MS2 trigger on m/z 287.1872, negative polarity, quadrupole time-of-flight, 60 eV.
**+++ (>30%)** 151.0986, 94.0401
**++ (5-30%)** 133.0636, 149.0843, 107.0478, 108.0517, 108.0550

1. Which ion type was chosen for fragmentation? [M-H]-
2. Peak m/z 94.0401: C4H4N3-
3. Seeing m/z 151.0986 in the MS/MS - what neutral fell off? C9H12O
4. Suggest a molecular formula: C16H24N4O
5. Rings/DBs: 7
6. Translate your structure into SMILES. C(=O)(C1CCC2CC2CC1)N1CCC(c2nnc[nH]2)CC1
